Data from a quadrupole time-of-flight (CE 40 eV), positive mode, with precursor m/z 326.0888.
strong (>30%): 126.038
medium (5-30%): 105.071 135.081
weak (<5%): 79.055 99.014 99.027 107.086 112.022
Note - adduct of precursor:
[M+H]+
Anyone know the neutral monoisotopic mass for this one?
325.0806
Formula:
C15H19NO3S2
What's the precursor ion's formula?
C15H20NO3S2+
Functional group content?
sulfone, methoxy, benzene ring, thiazole
Name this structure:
5-{2-[(2-methoxy-5-methylphenyl)methanesulfonyl]ethyl}-4-methyl-1,3-thiazole
Q: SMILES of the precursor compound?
COc1ccc(C)cc1CS(=O)(=O)CCc1scnc1C
